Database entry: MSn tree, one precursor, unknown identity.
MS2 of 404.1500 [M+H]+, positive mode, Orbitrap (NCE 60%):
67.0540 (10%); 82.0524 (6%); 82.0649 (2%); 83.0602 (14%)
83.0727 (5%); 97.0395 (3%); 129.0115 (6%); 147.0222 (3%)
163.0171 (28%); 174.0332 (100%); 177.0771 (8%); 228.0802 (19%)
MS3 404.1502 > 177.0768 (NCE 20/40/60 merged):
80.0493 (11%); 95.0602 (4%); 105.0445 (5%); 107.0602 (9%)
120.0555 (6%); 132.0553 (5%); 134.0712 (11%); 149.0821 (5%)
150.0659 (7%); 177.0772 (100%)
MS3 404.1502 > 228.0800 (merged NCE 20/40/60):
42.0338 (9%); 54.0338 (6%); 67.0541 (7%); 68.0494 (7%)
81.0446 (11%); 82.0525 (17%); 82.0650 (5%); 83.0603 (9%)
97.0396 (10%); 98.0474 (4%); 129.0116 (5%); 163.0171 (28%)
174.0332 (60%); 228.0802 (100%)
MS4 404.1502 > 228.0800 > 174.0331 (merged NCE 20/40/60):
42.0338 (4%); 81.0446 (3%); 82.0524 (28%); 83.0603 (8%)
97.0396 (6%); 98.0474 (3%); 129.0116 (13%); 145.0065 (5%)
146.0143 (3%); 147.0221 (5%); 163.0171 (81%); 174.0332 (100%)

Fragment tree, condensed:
C17H22N7O3S+ -(C9H13N3O2S)-> C8H9N4O+
C17H22N7O3S+ -(C8H8N4O)-> C9H14N3O2S+ -(C4H6)-> C5H8N3O2S+
1. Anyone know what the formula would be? C17H21N7O3S
2. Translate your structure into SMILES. Cn1cc(-c2cnc(OC3CCN(S(=O)(=O)c4nccn4C)CC3)nc2)cn1
3. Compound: 2-({1-[(1-methyl-1H-imidazol-2-yl)sulfonyl]piperidin-4-yl}oxy)-5-(1-methyl-1H-pyrazol-4-yl)pyrimidine
